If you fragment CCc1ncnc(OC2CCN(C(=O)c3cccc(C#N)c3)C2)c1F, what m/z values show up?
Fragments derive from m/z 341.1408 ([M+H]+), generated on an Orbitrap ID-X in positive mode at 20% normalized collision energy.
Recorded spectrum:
130.0285	430
143.0612	999
199.0867	599
341.1418	49
